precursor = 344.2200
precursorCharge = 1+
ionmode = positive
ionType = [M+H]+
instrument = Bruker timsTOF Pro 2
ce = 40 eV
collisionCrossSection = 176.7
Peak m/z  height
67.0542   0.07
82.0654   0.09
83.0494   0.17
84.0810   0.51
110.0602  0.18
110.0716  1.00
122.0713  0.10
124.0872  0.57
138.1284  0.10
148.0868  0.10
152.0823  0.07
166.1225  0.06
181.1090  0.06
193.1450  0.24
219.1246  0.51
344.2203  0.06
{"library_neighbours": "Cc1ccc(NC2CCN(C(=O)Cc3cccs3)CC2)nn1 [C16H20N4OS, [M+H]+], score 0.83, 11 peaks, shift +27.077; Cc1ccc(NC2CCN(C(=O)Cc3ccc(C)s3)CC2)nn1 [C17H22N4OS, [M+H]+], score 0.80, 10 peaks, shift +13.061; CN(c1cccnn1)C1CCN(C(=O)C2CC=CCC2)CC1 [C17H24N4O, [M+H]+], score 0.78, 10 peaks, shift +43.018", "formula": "C17H25N7O", "fragments": "124.0872 C6H10N3+, 110.0716 C5H8N3+, 84.0810 C5H10N+", "smiles": "N(C)(c1cccnn1)C1CCN(C(=O)C(C(C)C)n2cncn2)CC1", "name": "3-methyl-1-{4-[methyl(pyridazin-3-yl)amino]piperidin-1-yl}-2-(1H-1,2,4-triazol-1-yl)butan-1-one"}
